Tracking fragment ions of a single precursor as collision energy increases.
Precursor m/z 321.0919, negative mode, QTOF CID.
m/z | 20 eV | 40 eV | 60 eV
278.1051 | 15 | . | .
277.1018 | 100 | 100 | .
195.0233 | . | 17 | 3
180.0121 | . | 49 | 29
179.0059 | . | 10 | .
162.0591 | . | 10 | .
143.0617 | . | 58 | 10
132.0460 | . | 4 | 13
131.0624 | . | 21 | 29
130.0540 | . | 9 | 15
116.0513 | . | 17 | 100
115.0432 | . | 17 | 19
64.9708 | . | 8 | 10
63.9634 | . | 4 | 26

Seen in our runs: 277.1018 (C14H17N2O2S-) tops the low-energy scan, 116.0513 (C8H6N-) tops the high-energy scan.
Question: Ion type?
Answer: [M-H]-
Question: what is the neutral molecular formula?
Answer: C15H18N2O4S
Question: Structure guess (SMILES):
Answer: N1(S(=O)(=O)c2cccc(CC#N)c2)CCCCC1CC(=O)O
